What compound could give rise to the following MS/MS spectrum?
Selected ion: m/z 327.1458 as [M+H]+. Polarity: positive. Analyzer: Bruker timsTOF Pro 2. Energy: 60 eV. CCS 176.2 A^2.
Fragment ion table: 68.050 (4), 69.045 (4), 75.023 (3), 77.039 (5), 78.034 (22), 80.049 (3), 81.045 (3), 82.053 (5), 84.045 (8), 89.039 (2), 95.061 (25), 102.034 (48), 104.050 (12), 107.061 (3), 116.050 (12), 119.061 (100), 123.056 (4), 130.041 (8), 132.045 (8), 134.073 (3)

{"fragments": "132.045 C8H6NO+; 119.061 C7H7N2+; 116.050 C8H6N+; 104.050 C7H6N+; 102.034 C7H4N+; 95.061 C5H7N2+; 84.045 C4H6NO+; 78.034 C5H4N+", "formula": "C17H18N4O3", "name": "4-{2-[(2S,4R)-2-(1H-imidazol-2-yl)-4-methoxypyrrolidin-1-yl]-2-oxoethoxy}benzonitrile", "smiles": "COC1CC(c2ncc[nH]2)N(C(=O)COc2ccc(C#N)cc2)C1"}
